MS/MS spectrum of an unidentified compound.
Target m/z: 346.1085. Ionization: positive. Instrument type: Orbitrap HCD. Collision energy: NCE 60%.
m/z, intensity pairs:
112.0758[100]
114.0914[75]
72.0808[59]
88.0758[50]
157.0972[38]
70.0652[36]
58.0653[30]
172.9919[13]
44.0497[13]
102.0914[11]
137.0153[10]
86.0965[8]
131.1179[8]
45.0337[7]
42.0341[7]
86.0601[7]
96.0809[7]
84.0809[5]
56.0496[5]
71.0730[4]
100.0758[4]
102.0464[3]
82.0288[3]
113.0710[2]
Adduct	[M+H]+
Formula	C15H21Cl2N3O2
Smiles	CN1CCOC(CNC(=O)NCCc2cc(Cl)cc(Cl)c2)C1
